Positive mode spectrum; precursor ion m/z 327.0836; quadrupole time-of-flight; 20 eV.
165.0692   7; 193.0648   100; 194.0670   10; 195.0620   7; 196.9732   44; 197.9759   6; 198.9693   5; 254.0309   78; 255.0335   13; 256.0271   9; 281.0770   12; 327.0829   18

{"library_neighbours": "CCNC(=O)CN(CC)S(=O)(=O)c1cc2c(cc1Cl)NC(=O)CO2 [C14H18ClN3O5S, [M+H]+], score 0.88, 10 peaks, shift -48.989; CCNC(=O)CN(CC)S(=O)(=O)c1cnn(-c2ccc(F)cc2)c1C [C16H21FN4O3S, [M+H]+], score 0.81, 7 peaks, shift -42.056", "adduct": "[M+H]+", "candidate_formulas": "C14H18N2O3S2 (+1.3 ppm), C12H15FN6S2 (-6.3 ppm), C12H17F2O6P (+9.9 ppm); 83 CHNOPSFCl formulas within 10 ppm", "formula": "C14H18N2O3S2", "smiles": "CCC(NS(=O)(=O)c1cc2ccccc2s1)C(=O)N(C)C"}
